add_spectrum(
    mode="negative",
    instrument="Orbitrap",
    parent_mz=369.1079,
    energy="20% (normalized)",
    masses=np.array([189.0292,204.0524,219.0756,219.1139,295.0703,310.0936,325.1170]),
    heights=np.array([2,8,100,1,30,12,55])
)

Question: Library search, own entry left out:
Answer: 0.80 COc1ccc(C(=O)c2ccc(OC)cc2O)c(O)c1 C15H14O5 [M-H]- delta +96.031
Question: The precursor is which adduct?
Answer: [M-H]-
Question: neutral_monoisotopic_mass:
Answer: 370.1165
Question: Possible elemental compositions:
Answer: C18H13F3N6 (-0.5 ppm), C14H25Cl2FN4S (-2.5 ppm), C17H17F3N2O4 (+3.1 ppm), C19H18N2O6 (-3.5 ppm); 66 CHNOPSFCl formulas within 5 ppm
Question: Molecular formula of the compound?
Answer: C19H18N2O6
Question: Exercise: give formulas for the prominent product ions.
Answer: 325.1170 C18H17N2O4-; 310.0936 C17H14N2O4-; 295.0703 C16H11N2O4-; 219.0756 C11H11N2O3-
Question: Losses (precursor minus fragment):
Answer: CO2 (carbon dioxide) to 325.1170
Question: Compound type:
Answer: Organic acids and derivatives > Carboxylic acids and derivatives
Question: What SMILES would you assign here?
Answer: C(=O)(NC(C(=O)O)c1ccc(O)cc1)c1cc2c(OC)ccc(OC)c2[nH]1
Question: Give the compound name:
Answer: (2R)-(((4,7-dimethoxy-1H-indol-2-yl)carbonyl)amino)(4-hydroxyphenyl)ethanoic acid
